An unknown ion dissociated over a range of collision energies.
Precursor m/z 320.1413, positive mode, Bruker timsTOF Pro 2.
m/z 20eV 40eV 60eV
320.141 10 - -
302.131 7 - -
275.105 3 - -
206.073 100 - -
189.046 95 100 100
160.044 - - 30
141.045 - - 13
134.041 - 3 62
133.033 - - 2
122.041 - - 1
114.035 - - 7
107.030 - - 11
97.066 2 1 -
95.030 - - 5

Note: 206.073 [C10H9FN3O+] is the top peak at low CE, replaced by 189.046 [C10H6FN2O+] once the energy is high.
{"adduct": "[M+H]+", "fragments": "206.073 C10H9FN3O+, 189.046 C10H6FN2O+, 160.044 C9H5FN2+", "formula": "C16H18FN3O3", "smiles": "O=C(NC1(CO)CCOCC1)c1ccn(-c2cccc(F)c2)n1"}
